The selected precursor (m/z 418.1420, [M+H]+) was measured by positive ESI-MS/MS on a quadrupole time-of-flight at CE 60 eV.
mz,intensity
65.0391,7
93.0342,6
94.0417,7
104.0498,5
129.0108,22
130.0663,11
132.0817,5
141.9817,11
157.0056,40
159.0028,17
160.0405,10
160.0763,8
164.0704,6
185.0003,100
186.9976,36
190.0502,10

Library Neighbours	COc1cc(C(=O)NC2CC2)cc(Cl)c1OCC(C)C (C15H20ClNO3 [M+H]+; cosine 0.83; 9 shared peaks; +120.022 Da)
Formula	C22H24ClNO5
Groups	ester; amide; methoxy; benzene ring; aryl chloride
Smiles	C1CCc2c(C(=O)OC)cccc2N1C(=O)c1cc(Cl)c(OC(C)C)c(OC)c1
